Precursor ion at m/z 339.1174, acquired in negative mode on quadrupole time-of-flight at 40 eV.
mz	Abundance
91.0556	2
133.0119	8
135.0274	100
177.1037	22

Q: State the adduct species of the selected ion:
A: [M-H]-
Q: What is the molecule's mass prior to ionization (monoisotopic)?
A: 340.1245
Q: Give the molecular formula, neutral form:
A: C19H20N2O2S
Q: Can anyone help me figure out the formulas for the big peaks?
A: 177.1037 C10H13N2O-; 135.0274 C8H7S-; 133.0119 C8H5S-
Q: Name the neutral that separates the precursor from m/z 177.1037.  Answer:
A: C9H6OS
Q: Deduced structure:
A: Cc1cccc(C(=O)NCCNC(=O)C2CSc3ccccc32)c1
Q: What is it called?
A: N-{2-[(2,3-dihydro-1-benzothiophen-3-yl)formamido]ethyl}-3-methylbenzamide
